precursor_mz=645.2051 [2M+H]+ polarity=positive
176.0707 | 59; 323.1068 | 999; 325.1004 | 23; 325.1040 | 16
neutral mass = 322.0987
formula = C15H18N2O4S
fragments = 176.0707 C10H10NO2+
rdbe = 8
smiles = CC(=O)NCc1ccc(C(=O)NC2(C(=O)O)CCSC2)cc1
instrument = Bruker timsTOF Pro 2
collision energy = 20 eV
ccs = 247.2
